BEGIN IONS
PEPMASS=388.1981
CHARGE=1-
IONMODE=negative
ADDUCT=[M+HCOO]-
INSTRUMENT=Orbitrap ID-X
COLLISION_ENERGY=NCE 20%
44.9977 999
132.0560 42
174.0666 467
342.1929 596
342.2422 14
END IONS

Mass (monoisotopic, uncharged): 343.2008
Which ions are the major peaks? 342.1929 C18H24N5O2-; 174.0666 C9H8N3O-; 132.0560 C7H6N3-
Anyone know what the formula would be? C18H25N5O2
Q: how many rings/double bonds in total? 9
Which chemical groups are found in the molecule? tertiary amine, urea, benzene ring, piperidine
SMILES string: Cc1nc(-c2cccc(NC(=O)NCCC3CCN(C)CC3)c2)no1
